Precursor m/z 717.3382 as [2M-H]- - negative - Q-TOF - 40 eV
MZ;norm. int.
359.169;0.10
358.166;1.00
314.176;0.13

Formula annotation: C20H25NO5. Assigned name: (3R,4R)-4-cyclopropyl-1-[2-(cyclopropylmethoxy)-4-methoxybenzoyl]pyrrolidine-3-carboxylic acid. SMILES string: C1(C2CN(C(=O)c3ccc(OC)cc3OCC3CC3)CC2C(=O)O)CC1.
